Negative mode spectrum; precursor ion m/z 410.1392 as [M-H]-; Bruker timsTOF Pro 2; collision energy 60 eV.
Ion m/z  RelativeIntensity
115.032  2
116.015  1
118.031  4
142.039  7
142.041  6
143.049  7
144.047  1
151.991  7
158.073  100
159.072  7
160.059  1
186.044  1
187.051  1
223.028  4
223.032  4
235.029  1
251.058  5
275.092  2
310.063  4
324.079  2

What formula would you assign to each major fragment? 158.073 C9H8N3-, 151.991 C7H3ClNO-, 142.041 C8H4N3-
Going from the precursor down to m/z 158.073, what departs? C12H13ClN2O2
What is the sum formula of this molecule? C21H22ClN5O2
Unsaturation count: 13
Detected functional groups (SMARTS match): amide, benzene ring, pyridine, pyrazole, aryl chloride
Common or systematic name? N-[3-chloro-4-(diethylcarbamoyl)phenyl]-5-(1-methyl-1H-pyrazol-4-yl)pyridine-3-carboxamide
Candidate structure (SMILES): CCN(CC)C(=O)c1ccc(NC(=O)c2cncc(-c3cnn(C)c3)c2)cc1Cl
